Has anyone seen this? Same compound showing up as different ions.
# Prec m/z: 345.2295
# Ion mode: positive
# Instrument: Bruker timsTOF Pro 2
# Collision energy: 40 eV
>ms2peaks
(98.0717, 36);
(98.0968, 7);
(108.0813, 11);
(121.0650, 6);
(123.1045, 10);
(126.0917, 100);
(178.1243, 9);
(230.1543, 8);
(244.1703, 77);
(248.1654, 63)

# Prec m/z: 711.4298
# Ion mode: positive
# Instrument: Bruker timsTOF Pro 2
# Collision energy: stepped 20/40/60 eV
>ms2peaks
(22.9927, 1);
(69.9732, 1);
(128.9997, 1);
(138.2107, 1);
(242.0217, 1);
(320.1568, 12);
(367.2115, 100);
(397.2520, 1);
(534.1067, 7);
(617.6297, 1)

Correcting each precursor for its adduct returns 344.2222 from 345.2295 as [M+H]+; 344.2203 from 711.4298 as [2M+Na]+.
Q: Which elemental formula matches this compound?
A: C19H28N4O2
Q: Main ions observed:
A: from the [2M+Na]+ precursor, 367.2115 C19H28N4NaO2+
Q: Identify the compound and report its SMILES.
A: C1CCN(CCOc2cccc(CC)c2)CC1(O)Cc1nncn1C
